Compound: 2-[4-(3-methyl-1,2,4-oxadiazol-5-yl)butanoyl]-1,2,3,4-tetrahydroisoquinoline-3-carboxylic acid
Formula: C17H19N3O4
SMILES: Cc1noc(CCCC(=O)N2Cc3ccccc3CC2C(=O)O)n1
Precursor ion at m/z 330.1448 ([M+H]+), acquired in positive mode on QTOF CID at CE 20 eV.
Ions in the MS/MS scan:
330.147 0.119 = C17H20N3O4+
178.087 0.201 = C10H12NO2+
153.066 1.000 = C7H9N2O2+
132.081 0.102 = C9H10N+
125.071 0.026 = C6H9N2O+
